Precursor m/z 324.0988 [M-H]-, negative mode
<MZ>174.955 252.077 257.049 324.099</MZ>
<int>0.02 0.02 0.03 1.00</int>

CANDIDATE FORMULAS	C17H15N3O4 (-0.6 ppm), C10H15N9O2S (-2.7 ppm), C10H17F6N3S (+4.1 ppm); 30 CHNOPSFCl formulas within 5 ppm
FORMULA	C17H15N3O4
SMILES	CCOC(=O)c1cnn(-c2ccccc2)c1NC(=O)c1ccco1
INSTRUMENT	Orbitrap ID-X
COLLISION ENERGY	NCE 20%
